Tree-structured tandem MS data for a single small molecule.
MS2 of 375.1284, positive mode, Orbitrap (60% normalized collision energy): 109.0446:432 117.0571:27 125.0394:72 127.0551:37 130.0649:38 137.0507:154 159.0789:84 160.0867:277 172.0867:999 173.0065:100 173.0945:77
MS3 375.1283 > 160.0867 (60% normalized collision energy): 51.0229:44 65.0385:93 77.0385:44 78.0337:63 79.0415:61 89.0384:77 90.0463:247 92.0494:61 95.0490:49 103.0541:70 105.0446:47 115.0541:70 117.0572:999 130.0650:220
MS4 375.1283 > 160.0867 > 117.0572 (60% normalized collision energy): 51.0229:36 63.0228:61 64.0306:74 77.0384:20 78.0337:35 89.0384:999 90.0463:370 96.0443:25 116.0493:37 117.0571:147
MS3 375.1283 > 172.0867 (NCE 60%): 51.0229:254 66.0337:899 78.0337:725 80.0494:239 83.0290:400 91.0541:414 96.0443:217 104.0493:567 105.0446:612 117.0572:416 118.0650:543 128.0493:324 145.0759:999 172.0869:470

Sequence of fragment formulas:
C18H20FN4O2S+ -(C9H10FNO2S)-> C9H10N3+ -(CH3N2)-> C8H7N+
C18H20FN4O2S+ -(C8H10FNO2S)-> C10H10N3+
adduct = [M+H]+
formula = C18H19FN4O2S
smiles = c1c(F)ccc(S(=O)(=O)NCCn2nc(-c3cccnc3)cc2C)c1C
